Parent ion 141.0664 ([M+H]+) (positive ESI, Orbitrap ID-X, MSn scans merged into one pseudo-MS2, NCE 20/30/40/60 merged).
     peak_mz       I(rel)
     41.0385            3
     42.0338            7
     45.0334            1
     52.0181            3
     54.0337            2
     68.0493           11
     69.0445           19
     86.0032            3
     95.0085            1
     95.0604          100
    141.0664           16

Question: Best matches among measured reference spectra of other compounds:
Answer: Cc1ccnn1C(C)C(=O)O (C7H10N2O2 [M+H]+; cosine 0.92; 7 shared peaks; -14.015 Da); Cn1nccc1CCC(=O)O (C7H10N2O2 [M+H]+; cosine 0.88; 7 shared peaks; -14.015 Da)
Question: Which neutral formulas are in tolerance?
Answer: C6H8N2O2 (+3.9 ppm), C3H9FN2O3 (-4.3 ppm)
Question: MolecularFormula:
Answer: C6H8N2O2
Question: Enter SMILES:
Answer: CC(C(=O)O)n1cccn1
